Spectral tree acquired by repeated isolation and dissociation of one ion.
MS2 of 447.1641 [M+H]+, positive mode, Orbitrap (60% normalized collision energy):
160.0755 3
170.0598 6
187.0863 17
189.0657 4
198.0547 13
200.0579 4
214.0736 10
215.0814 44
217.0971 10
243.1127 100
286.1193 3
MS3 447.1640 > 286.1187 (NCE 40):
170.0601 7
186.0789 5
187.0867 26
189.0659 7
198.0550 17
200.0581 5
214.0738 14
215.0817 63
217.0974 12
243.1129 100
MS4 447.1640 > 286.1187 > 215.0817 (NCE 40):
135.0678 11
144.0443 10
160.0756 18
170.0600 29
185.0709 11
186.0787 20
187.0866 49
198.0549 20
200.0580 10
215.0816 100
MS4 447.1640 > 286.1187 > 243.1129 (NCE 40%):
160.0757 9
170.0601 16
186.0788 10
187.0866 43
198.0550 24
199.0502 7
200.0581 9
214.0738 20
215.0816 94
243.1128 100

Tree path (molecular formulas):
C22H22F3N4O3+ -(C7H6F3N)-> C15H16N3O3+ -(C3H5NO)-> C12H11N2O2+
C22H22F3N4O3+ -(C7H6F3N)-> C15H16N3O3+ -(CHNO)-> C14H15N2O2+
1. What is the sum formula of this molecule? C22H21F3N4O3
2. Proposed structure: CCOc1ccc(-c2ccc(=O)n(CCNC(=O)Nc3ccc(C(F)(F)F)cc3)n2)cc1
